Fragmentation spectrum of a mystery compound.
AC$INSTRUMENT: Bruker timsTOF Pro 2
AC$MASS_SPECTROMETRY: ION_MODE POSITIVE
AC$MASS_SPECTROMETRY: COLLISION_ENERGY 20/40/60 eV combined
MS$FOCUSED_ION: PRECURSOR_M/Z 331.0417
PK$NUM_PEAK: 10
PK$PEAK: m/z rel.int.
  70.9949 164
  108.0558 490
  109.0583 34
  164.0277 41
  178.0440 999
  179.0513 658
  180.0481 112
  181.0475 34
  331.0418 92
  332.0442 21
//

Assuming [M+H]+, what neutral mass results? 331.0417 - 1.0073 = 330.0344 Da.
Elemental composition C15H11ClN4OS (+0.6 ppm, RDBE 12), picked from 113 formulas within 10 ppm.
Diagnostic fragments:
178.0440 C8H8N3S+, loss of C7H4ClNO
164.0277 C7H6N3S+, loss of C8H6ClNO
The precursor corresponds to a C15H11ClN4OS species with structure Cn1cc(-c2nc(COc3ccc(C#N)cc3Cl)cs2)cn1.
